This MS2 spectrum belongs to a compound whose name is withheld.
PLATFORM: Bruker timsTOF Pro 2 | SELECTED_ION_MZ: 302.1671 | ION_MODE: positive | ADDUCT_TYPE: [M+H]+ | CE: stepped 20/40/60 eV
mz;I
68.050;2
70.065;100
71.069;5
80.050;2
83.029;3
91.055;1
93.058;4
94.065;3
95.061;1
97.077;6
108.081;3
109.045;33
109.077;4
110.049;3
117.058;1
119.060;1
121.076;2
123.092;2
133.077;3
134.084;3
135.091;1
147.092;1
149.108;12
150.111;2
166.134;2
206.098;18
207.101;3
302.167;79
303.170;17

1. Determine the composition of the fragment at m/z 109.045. C7H6F+
2. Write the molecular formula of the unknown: C17H20FN3O
3. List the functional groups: amide; benzene ring; pyrrolidine; pyrazole; aryl fluoride
4. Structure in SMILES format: Cc1n[nH]c(C)c1C1CCCN1C(=O)Cc1cccc(F)c1
